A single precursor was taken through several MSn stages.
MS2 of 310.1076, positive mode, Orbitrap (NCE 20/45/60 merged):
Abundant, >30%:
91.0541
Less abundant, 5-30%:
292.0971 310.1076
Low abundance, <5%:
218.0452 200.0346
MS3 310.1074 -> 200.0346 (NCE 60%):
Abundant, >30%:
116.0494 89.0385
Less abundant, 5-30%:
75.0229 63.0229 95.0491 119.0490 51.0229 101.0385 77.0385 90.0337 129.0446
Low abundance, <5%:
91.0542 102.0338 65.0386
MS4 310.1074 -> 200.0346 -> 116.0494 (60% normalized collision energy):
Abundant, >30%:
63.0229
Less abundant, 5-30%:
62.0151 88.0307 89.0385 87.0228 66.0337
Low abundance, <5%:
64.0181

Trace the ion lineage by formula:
C18H16NO4+ -(C7H10O)-> C11H6NO3+
Adduct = [M+H]+
Formula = C18H15NO4
Class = Coumarins and derivatives
Name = 7ACC2
Smiles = CN(Cc1ccccc1)c1ccc2cc(C(=O)O)c(=O)oc2c1
